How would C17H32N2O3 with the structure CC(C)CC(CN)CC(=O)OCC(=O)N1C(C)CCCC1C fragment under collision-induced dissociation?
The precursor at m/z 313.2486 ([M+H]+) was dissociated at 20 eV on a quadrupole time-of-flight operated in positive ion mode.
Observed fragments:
30-100%: 172.1340. 5-30%: 142.1231, 295.2383, 154.1233. 0-5%: 112.1129, 313.2489.
CCS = 183.1
